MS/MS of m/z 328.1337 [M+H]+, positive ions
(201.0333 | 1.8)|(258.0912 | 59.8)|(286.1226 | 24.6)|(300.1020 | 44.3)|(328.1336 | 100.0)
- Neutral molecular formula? C14H21N3O4S
- Which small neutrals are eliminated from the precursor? C2H4 (ethylene) to 300.1020, C2H2O (ketene) to 286.1226
- Annotation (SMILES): CC(=O)N1CCCN(S(=O)(=O)c2cnccc2OCC)CC1
- What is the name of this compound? 1-{4-[(4-ethoxypyridin-3-yl)sulfonyl]-1,4-diazepan-1-yl}ethan-1-one
- Instrument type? Bruker timsTOF Pro 2
- Energy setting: 20 eV
